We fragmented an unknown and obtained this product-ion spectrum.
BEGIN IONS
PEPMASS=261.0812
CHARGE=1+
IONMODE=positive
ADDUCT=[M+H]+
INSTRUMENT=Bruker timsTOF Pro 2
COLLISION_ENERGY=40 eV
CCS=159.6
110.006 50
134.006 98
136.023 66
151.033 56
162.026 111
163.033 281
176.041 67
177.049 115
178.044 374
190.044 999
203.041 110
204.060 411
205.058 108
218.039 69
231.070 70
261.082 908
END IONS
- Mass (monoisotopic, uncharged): 260.0732
- Ion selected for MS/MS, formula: C12H13N4OS+
- Lost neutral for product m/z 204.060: C2H3NO
- Formula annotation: C12H12N4OS
- Double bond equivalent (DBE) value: 9
- Annotation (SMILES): O=C1CN(c2cc(-c3cccs3)ncn2)CCN1
- Exam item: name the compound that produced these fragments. 4-[6-(thiophen-2-yl)pyrimidin-4-yl]piperazin-2-one
